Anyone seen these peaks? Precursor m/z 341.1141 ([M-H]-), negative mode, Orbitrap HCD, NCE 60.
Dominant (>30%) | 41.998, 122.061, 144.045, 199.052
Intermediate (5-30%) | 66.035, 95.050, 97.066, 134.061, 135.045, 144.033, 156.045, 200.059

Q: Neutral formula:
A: C18H18N2O5
Q: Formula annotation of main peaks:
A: 199.052 C11H7N2O2-, 144.045 C9H6NO-, 41.998 CNO-
Q: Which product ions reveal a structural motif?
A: 41.998 = cyanate
Q: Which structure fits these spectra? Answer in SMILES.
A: O=C(NC(C(=O)O)c1ccc2c(c1)CCO2)c1noc2c1CCCC2
